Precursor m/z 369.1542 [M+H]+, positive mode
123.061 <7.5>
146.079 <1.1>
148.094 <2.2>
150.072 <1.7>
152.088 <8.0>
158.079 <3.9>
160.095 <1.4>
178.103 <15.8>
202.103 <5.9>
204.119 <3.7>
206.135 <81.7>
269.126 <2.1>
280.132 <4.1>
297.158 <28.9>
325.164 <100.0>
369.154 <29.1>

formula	C17H19F3N4O2
fragments	325.164 C16H20F3N4+; 204.119 C13H15FN+; 178.103 C11H13FN+
neutral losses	CO2 (carbon dioxide) to 325.164
rdbe	9
smiles	c1ccc(CCN2CCC(n3nnc(C(=O)O)c3C(F)F)CC2)cc1F
name	5-(difluoromethyl)-1-{1-[2-(3-fluorophenyl)ethyl]piperidin-4-yl}-1H-1,2,3-triazole-4-carboxylic acid
instrument	Bruker timsTOF Pro 2
collision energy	20 eV
ccs	180.4
